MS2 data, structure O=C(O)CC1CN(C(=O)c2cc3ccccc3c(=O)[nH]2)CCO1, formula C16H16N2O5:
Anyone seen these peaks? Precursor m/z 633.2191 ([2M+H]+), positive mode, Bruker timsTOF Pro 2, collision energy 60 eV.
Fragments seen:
strong (>30%): 144.0450 172.0401
medium (5-30%): 162.0557 190.0501 257.0910 317.1132
weak (<5%): 86.0601 110.0608 128.0720
CCS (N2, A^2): 244.5
